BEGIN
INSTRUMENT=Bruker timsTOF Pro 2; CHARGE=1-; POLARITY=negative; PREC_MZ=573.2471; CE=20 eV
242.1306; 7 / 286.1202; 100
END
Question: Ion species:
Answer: [2M-H]-
Question: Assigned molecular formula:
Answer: C15H17N3O3
Question: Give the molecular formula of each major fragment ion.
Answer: 286.1202 C15H16N3O3-; 242.1306 C14H16N3O-
Question: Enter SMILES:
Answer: C(C)(CC(=O)Nc1cc(C(=O)O)n[nH]1)c1ccccc1C
